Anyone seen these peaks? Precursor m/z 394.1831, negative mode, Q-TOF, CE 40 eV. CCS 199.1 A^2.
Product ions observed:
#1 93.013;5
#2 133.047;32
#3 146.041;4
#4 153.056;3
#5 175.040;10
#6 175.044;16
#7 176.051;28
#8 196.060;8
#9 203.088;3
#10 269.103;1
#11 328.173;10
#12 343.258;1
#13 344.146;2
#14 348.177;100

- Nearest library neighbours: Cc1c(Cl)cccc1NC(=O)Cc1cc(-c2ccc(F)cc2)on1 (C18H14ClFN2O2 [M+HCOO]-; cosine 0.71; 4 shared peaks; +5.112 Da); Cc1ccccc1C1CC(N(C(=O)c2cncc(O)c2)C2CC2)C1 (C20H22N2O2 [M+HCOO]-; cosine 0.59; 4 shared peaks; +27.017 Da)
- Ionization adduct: [M+HCOO]-
- What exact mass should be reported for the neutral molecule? 349.1853
- Elemental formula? C20H25F2NO2
- Key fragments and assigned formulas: 348.177 C20H24F2NO2-, 176.051 C10H7FNO-, 175.044 C10H6FNO-, 146.041 C9H5FN-, 93.013 C6H2F-
- Assigned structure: O=C(NC1CCOC2(CCCCC2)C1)C1CC1c1ccc(F)cc1F
